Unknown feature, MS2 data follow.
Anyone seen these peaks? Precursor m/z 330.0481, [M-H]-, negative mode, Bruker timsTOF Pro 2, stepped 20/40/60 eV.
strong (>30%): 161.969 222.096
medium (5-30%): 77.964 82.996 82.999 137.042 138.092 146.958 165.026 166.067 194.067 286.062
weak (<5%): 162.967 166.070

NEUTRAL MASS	331.0548
PRECURSOR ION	C13H16NO5S2-
FRAGMENTS	161.969 C4H4NO2S2-, 146.958 C4H3O2S2-, 138.092 C8H12NO-, 82.996 C4H3S-, 77.964 NO2S-
FORMULA	C13H17NO5S2
RDBE	6
GROUPS	carboxylic acid, alcohol, sulfonamide, piperidine, thiophene
SMILES	O=C(O)c1cc(S(=O)(=O)N2CCC(C3(O)CC3)CC2)cs1
NAME	4-{[4-(1-hydroxycyclopropyl)piperidin-1-yl]sulfonyl}thiophene-2-carboxylic acid
